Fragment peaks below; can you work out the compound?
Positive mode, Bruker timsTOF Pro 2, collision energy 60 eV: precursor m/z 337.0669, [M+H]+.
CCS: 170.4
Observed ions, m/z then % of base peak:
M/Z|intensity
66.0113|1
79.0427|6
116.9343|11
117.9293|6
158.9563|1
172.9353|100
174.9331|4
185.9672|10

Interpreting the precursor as [M+H]+ gives M = 337.0669 - 1.0073, i.e. 336.0596 Da.
Allowing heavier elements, C14H17BrN4O fits at +3.1 ppm (RDBE 8).
Annotated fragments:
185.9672 C5H5BrN3+, loss of C9H13NO
172.9353 C4H2BrN2O+, loss of C10H16N2
79.0427 C5H5N+, loss of C9H13BrN3O
Matched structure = 4-bromo-N-methyl-N-(3-methylpyridin-2-yl)-1-(propan-2-yl)-1H-pyrazole-3-carboxamide, C14H17BrN4O, Cc1cccnc1N(C)C(=O)c1nn(C(C)C)cc1Br
